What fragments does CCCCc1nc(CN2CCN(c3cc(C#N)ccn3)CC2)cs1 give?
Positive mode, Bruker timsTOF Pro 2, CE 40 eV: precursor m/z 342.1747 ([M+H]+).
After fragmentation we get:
INTENSE (>30%): 154.069
MODERATE (5-30%): 70.995, 84.081, 112.022, 125.030, 146.072
FAINT (<5%): 172.087
